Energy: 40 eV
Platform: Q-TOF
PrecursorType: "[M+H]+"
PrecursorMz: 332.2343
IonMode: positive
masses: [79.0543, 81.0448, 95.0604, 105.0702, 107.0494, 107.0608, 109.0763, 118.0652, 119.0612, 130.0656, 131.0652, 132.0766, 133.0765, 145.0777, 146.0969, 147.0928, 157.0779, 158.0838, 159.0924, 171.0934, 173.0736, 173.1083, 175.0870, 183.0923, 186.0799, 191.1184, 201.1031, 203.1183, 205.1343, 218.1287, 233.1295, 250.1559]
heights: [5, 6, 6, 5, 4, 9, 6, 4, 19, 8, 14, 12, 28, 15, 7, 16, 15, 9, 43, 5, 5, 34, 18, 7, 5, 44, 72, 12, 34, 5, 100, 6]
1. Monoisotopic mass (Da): 331.2260
2. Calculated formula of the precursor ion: C19H30N3O2+
3. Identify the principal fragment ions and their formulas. 233.1295 C13H17N2O2+; 205.1343 C12H17N2O+; 201.1031 C12H13N2O+; 191.1184 C11H15N2O+; 159.0924 C10H11N2+
4. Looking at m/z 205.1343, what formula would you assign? C12H17N2O+
5. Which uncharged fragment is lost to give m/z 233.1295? C6H13N
6. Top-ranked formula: C19H29N3O2
7. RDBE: 7
8. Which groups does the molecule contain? amide; methoxy; pyrazole
9. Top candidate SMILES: CCC1(CNC(=O)C2C3CCC2(c2ccnn2CCOC)C3)CC1
